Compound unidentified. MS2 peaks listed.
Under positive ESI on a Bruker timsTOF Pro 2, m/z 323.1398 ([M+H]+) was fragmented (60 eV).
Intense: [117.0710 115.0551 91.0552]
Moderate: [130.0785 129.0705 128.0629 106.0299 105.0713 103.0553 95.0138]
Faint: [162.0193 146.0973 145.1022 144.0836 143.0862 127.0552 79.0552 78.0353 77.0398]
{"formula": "C19H18N2O3", "smiles": "O=C(c1cc(-c2ccco2)on1)N1CCC(c2ccccc2)CC1"}
